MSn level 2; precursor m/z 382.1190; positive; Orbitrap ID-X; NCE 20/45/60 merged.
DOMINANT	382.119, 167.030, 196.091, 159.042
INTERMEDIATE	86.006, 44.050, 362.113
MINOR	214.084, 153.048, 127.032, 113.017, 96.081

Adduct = [M+H]+
Candidate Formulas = C16H15N9OS (-0.8 ppm), C23H15N3O3 (+1.0 ppm), C18H18F3N3OS (-1.4 ppm), C21H17F2N3S (+1.6 ppm), C15H19F4N3O2S (-4.4 ppm); 68 CHNOPSFCl formulas within 5 ppm
Formula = C18H18F3N3OS
Precursor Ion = C18H19F3N3OS+
Smiles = N1(c2nccs2)CC2CN(C(=O)Cc3ccc(C(F)(F)F)cc3)CC2C1
